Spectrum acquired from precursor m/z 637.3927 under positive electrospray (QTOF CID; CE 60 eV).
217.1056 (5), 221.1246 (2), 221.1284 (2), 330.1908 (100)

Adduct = [2M+Na]+
Formula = C15H25N5O2
Smiles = CCC(NC(=O)CC(C)NC(=O)C1CCCC1)c1nnc[nH]1
Name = 3-(cyclopentylformamido)-N-[1-(4H-1,2,4-triazol-3-yl)propyl]butanamide
